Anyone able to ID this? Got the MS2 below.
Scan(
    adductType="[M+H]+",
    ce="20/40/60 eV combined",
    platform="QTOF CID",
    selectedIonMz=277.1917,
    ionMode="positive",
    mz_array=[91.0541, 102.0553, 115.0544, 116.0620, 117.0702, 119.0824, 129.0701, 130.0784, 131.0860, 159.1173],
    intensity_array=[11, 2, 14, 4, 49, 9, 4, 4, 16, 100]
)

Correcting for [M+H]+, the parent compound comes out at 277.1917 - 1.0073 = 276.1844 Da.
10 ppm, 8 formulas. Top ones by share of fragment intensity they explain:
C13H25FN2O3 -1.8 ppm, 1%
C16H24N2O2 +2.3 ppm, 96%
C9H21FN8O +7.9 ppm, 60%
C13H28N2O2S -9.9 ppm, 1%
With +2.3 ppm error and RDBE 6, C16H24N2O2 fits the fragments better than the alternatives.
Interpreting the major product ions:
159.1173 C12H15+, loss of C4H10N2O2
131.0860 C10H11+, loss of C6H14N2O2
117.0702 C9H9+, loss of C7H16N2O2
115.0544 C9H7+, loss of C7H18N2O2
91.0541 C7H7+, loss of C9H18N2O2; benzyl/tropylium
This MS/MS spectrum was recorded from COC(CN)C(=O)NC(C)c1ccc2c(c1)CCCC2, which has the formula C16H24N2O2.
